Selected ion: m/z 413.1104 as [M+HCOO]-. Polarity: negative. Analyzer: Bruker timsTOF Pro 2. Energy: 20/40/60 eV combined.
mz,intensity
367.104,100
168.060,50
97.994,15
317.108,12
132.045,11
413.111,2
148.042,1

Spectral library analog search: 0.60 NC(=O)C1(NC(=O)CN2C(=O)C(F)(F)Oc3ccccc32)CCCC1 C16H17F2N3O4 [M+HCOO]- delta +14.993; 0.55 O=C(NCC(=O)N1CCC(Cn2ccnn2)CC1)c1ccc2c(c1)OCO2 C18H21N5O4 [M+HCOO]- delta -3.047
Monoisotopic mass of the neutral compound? 368.1119
Formulas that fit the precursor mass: C16H18F2N4O2S (+0.9 ppm), C15H22F2O6S (+4.6 ppm), C17H17N6O2P (-7.8 ppm), C14H20N6O2S2 (+8.9 ppm); 125 CHNOPSFCl formulas within 10 ppm
Composition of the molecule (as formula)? C16H18F2N4O2S
What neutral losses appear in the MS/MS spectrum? CH2O2 (formic acid from the adduct) to 367.104
Unsaturation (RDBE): 9
Canonical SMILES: FC(F)Oc1ccccc1CNC(=O)N1CCN(c2nccs2)CC1
